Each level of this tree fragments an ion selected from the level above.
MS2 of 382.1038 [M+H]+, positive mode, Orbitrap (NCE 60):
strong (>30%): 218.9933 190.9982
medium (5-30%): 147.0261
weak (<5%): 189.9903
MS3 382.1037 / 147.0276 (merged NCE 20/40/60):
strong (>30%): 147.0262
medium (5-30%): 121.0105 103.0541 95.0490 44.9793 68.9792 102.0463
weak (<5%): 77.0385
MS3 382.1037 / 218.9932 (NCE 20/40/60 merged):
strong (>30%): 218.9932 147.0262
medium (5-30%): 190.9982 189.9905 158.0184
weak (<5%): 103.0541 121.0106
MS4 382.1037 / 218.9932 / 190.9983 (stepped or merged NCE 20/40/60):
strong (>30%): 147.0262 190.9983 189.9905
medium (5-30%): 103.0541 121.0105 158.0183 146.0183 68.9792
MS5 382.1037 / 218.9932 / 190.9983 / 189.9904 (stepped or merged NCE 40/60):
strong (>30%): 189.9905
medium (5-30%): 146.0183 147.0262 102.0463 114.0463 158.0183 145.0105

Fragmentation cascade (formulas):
C20H20N3OS2+, minus C9H13N3 gives C11H7OS2+, minus CO gives C10H7S2+, minus H gives C10H6S2+
Formula	C20H19N3OS2
Name	4,5-dihydrothieno[2,3-e][1]benzothiophen-2-yl[4-(2-pyridyl)piperazino]methanone
Smiles	c1cccnc1N1CCN(C(=O)c2cc3c(s2)-c2ccsc2CC3)CC1
